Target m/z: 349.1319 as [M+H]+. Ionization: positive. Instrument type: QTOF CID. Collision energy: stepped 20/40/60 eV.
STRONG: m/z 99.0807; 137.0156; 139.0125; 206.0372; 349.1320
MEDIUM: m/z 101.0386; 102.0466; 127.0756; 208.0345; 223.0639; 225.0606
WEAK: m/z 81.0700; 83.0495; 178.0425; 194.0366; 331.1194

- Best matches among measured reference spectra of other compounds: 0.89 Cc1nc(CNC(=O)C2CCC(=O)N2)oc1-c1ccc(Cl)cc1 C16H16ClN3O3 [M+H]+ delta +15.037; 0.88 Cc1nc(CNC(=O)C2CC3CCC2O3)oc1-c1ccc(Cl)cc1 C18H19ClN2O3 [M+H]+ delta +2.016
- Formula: C18H21ClN2O3
- Identify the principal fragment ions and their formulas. 223.0639 C11H12ClN2O+, 206.0372 C11H9ClNO+, 127.0756 C7H11O2+, 99.0807 C6H11O+, 81.0700 C6H9+
- What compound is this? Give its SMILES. Cc1nc(CNC(=O)C2CCCOC2C)oc1-c1ccc(Cl)cc1
